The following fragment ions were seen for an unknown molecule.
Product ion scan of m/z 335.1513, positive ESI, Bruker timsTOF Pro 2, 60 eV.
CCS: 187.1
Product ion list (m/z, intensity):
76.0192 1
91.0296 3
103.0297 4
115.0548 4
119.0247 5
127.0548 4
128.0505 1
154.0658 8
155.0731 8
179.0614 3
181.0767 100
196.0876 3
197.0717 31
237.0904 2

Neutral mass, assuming [M+H]+: 335.1513 - 1.0073 = 334.1440 Da.
Taking C19H18N4O2 from the 55 candidates at 10 ppm (+3.1 ppm error, RDBE 13).
Fragment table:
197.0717 C12H9N2O+, loss of C7H10N2O
196.0876 C12H10N3+, loss of C7H9NO2
155.0731 C11H9N+, loss of C8H10N3O2
154.0658 C11H8N+, loss of C8H11N3O2
119.0247 C6H3N2O+, loss of C13H16N2O
103.0297 C6H3N2+, loss of C13H16N2O2
91.0296 C5H3N2+, loss of C14H16N2O2
Compound: 4-methyl-4-[3-(6-phenylpyridin-3-yl)-1,2,4-oxadiazol-5-yl]piperidin-2-one. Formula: C19H18N4O2. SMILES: CC1(c2nc(-c3ccc(-c4ccccc4)nc3)no2)CCNC(=O)C1.
